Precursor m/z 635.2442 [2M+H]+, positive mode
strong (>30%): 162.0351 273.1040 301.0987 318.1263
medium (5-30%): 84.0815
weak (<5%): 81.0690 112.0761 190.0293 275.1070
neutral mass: 317.1176
formula: C16H16FN3O3
fragments: 301.0987 C16H14FN2O3+; 162.0351 C9H5FNO+; 84.0815 C5H10N+
name: 1-[3-(3-fluorophenyl)-1,2-oxazole-5-carbonyl]piperidine-4-carboxamide
smiles: NC(=O)C1CCN(C(=O)c2cc(-c3cccc(F)c3)no2)CC1
instrument: Bruker timsTOF Pro 2
collision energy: 20/40/60 eV combined
ccs: 244.6
